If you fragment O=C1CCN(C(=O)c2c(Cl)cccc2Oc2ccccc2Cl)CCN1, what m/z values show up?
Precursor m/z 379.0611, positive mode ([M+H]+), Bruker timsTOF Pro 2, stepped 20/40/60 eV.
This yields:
strong (>30%): 264.983 [C13H7Cl2O2+] 173.016 [C11H6Cl+]
medium (5-30%): 229.007 [C13H6ClO2+] 230.013 379.063 [C18H17Cl2N2O3+]
weak (<5%): 202.018 201.011 [C12H6ClO+]
Collision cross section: 180.3
